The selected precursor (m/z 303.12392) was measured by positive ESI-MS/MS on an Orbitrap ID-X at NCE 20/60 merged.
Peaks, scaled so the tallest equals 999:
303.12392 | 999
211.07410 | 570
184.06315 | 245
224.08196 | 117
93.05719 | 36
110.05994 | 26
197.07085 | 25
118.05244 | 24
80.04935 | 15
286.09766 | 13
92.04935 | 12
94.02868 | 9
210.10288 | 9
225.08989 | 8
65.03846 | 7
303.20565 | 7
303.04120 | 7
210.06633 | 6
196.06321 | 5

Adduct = [M+H]+
Formula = C18H14N4O
Smiles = c1ccc(CNc2ccc(-c3nc4ncccc4o3)cc2)nc1
Name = 4-([1,3]oxazolo[4,5-b]pyridin-2-yl)-N-(pyridin-2-ylmethyl)aniline
